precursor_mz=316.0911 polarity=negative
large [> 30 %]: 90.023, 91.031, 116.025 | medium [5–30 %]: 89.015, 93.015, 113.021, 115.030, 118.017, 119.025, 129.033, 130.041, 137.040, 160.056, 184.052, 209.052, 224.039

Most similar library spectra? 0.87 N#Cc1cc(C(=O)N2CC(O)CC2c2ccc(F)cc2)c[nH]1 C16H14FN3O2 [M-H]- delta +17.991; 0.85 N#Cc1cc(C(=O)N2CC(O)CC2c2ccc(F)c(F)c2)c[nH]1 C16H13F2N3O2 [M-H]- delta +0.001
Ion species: [M-H]-
Possible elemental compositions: C8H20FN5O3S2 (-2.5 ppm), C16H13F2N3O2 (+2.5 ppm), C13H20ClN3O2S (+6.0 ppm); 54 CHNOPSFCl formulas within 10 ppm
MolecularFormula: C16H13F2N3O2
What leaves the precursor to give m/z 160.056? C6H5FN2O2
Substructure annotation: amide; alcohol; nitrile; benzene ring; pyrrolidine; aryl fluoride
Which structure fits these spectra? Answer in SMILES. N#Cc1cc(C(=O)N2CC(O)CC2c2cc(F)ccc2F)c[nH]1
Instrument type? Bruker timsTOF Pro 2
Which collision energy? 60 eV
CCS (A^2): 173.4
